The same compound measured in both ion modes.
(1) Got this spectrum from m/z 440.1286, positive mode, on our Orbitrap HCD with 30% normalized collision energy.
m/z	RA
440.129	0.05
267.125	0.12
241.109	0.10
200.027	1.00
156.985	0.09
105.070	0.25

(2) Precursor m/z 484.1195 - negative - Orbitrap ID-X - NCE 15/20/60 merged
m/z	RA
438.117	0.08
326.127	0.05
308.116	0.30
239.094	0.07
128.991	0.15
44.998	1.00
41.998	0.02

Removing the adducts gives 439.1213 from 440.1286 as [M+H]+; 439.1213 from 484.1195 as [M+HCOO]-.
What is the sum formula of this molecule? C22H19ClFN5O2. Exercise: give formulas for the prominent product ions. from the [M+HCOO]- precursor, 308.116 C16H14N5O2-, 239.094 C13H11N4O-, 128.991 C6H3ClF-. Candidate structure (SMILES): c1ccc(Cl)c(C(=O)NCCn2ncc3c(=O)n(Cc4cccc(C)c4)cnc32)c1F.
